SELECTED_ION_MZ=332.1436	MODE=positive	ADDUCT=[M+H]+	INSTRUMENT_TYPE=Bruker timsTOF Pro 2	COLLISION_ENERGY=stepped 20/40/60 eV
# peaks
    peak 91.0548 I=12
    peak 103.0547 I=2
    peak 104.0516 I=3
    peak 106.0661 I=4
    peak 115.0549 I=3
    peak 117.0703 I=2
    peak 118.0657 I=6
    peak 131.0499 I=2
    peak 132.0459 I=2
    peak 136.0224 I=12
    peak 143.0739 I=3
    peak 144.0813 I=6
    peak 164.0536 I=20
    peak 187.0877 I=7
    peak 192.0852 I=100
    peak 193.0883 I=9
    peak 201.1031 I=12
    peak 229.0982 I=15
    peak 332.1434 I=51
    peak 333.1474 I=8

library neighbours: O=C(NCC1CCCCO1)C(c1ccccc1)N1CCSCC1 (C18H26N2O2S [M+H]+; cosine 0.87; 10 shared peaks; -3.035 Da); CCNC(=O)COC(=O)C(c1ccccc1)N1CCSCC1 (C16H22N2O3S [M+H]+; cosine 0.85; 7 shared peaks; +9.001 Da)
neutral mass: 331.1354
candidate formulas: C12H16F3N7O (-1.6 ppm), C17H21N3O2S (+2.6 ppm), C9H25N5O4S2 (+4.6 ppm); 55 CHNOPSFCl formulas within 10 ppm
formula: C17H21N3O2S
diagnostic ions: 91.0548 = benzyl/tropylium
smiles: Cc1cc(CNC(=O)C(c2ccccc2)N2CCSCC2)no1
